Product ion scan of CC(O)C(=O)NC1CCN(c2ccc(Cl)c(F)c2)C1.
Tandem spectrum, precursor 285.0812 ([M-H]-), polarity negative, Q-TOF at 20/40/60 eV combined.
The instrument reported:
122.041 (9, C7H5FN-), 128.072 (10, C6H10NO2-), 144.002 (6, C6H4ClFN-), 158.018 (60, C7H6ClFN-), 185.029 (10, C8H7ClFN2-), 196.034 (16, C10H8ClFN-), 213.060 (34, C10H11ClFN2-), 285.081 (100, C13H15ClFN2O2-)
Ion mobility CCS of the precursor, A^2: 166.9
